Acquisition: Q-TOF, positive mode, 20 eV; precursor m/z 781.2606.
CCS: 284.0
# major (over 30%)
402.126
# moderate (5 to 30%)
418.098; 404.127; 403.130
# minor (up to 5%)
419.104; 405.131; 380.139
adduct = [2M+Na]+
neutral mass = 379.1354
formula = C21H21N3O2S
